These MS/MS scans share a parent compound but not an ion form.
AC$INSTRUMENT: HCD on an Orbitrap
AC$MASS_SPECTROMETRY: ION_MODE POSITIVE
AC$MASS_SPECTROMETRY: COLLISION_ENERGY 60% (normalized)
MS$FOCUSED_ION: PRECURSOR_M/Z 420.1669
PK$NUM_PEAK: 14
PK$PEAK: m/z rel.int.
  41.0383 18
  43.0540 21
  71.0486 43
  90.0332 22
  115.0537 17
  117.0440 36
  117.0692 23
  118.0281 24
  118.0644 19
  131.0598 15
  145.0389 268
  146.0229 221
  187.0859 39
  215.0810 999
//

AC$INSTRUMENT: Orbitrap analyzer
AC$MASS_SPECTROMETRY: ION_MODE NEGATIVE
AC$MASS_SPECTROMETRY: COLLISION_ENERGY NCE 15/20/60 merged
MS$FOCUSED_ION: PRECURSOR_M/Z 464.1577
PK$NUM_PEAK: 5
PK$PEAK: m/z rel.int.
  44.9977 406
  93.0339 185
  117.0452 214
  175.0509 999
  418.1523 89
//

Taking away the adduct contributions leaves 419.1596 from 420.1669 as [M+H]+; 419.1595 from 464.1577 as [M+HCOO]-.
FORMULA: C22H21N5O4
FRAGMENTS: from the [M+H]+ precursor, 215.0810 C12H11N2O2+; 187.0859 C11H11N2O+; 117.0440 C7H5N2+
SMILES: CC(C)c1nc(-c2ccc(C(=O)NCc3noc(COc4ccccc4)n3)cc2)no1
NAME: N-{[5-(PHENOXYMETHYL)-1,2,4-OXADIAZOL-3-YL]METHYL}-4-[5-(PROPAN-2-YL)-1,2,4-OXADIAZOL-3-YL]BENZAMIDE
